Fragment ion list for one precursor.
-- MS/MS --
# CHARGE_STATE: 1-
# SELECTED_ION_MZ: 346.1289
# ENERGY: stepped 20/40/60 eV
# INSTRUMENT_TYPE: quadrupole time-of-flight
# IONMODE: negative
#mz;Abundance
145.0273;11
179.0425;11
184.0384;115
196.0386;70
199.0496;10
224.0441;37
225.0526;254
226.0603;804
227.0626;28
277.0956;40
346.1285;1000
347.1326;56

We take [M-H]-, so the intact neutral weighs 346.1289 + 1.0073 = 347.1362 Da.
formula_candidates=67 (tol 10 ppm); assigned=C17H16F3N5; error=+1.1 ppm; rdbe=11
Fragment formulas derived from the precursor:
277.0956 C15H12F3N2-, loss of C2H3N3
226.0603 C10H7F3N3-, loss of C7H8N2
224.0441 C10H5F3N3-, loss of C7H10N2
184.0384 C9H5F3N-, loss of C8H10N4
Structural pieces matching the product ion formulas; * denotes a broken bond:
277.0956 *C(NCc1cccnc1C)c1cccc(C(F)(F)F)c1
226.0603 *C(c1cccc(C(F)(F)F)c1)c1nnc[nH]1
224.0441 *C(c1cccc(C(F)(F)F)c1)c1nnc[nH]1
184.0384 *CNC(*)c1cccc(C(F)(F)F)c1
What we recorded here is [(2-methylpyridin-3-yl)methyl][(4H-1,2,4-triazol-3-yl)[3-(trifluoromethyl)phenyl]methyl]amine, with formula C17H16F3N5 and SMILES Cc1ncccc1CNC(c1cccc(C(F)(F)F)c1)c1nnc[nH]1.
